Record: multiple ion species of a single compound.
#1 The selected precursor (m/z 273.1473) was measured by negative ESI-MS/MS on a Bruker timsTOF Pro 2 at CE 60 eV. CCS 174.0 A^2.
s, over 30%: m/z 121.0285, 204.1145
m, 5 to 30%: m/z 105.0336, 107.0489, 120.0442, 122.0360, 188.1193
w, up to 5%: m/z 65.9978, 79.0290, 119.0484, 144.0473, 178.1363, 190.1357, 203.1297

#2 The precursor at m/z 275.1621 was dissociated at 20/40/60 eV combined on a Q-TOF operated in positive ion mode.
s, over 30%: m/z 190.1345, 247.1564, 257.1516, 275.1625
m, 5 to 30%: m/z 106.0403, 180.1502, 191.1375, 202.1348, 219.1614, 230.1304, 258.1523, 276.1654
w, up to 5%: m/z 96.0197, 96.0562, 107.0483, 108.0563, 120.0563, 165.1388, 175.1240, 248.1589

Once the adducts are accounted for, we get 274.1546 from 273.1473 as [M-H]-; 274.1548 from 275.1621 as [M+H]+.
FORMULA	C13H18N6O
FRAGMENTS	from the [M-H]- precursor, 204.1145 C11H14N3O-; 190.1357 C11H16N3-; 188.1193 C11H14N3-; 122.0360 C5H4N3O-
SMILES	C(c1cc(NC(=O)c2c[nH]nn2)[nH]n1)C1CCCCC1
NAME	N-[3-(cyclohexylmethyl)-1H-pyrazol-5-yl]-1H-1,2,3-triazole-4-carboxamide
